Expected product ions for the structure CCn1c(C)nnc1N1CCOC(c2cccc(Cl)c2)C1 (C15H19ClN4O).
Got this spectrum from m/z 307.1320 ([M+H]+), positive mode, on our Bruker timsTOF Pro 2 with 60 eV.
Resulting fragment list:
129.0704[100][C10H9+] 128.0626[68][C10H8+] 125.0161[55][C7H6Cl+] 98.0593[53] 125.0832[52][C5H9N4+] 109.0520[39] 142.0535[38][C8H11Cl+] 127.0548[26][C10H7+] 82.0409[21][C3H4N3+] 115.0548[19][C9H7+] 117.0581[19][C8H7N+]
